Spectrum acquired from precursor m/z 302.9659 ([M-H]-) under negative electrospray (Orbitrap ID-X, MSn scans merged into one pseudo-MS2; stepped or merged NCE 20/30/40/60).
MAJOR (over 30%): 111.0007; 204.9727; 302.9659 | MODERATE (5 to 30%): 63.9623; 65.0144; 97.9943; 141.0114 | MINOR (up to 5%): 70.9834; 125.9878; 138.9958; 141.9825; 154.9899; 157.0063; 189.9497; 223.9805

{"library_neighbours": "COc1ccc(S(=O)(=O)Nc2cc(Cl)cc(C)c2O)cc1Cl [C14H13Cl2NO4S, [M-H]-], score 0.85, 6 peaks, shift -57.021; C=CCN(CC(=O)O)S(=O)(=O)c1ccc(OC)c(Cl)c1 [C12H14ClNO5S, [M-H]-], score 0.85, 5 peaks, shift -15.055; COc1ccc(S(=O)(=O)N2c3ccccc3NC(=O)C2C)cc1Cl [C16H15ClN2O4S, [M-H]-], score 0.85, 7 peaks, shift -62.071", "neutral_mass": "303.9743", "candidate_formulas": "C14H3F2O4P (-1.7 ppm), C11H4N4O3S2 (+2.3 ppm), C10H9ClN2O3S2 (-3.7 ppm), C9H8Cl2F2O5 (+4.9 ppm); 37 CHNOPSFCl formulas within 5 ppm", "formula": "C10H9ClN2O3S2", "precursor_ion": "C10H8ClN2O3S2-", "groups": "methoxy; sulfonamide; benzene ring; thiazole; aryl chloride", "smiles": "COc1cc(S(=O)(=O)Nc2nccs2)ccc1Cl", "name": "4-chloro-3-methoxy-N-(1,3-thiazol-2-yl)benzenesulfonamide"}
